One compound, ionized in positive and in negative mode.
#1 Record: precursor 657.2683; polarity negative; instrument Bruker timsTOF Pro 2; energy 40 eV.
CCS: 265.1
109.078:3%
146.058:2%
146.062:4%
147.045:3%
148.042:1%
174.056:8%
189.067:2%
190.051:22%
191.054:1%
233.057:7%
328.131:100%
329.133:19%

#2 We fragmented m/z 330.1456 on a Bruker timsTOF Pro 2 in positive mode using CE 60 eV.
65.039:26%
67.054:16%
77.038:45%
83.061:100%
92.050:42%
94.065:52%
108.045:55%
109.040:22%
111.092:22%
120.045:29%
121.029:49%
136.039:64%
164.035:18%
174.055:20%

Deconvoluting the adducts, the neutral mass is 329.1378 from 657.2683 as [2M-H]-; 329.1383 from 330.1456 as [M+H]+.
Q: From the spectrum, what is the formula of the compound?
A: C17H19N3O4
Q: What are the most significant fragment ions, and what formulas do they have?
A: from the [M+H]+ precursor, 136.039 C7H6NO2+, 121.029 C7H5O2+, 108.045 C6H6NO+, 94.065 C6H8N+, 83.061 C4H7N2+
Q: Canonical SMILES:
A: O=C(CCc1nc(C2CCCC2)no1)Nc1ccc(C(=O)O)cc1
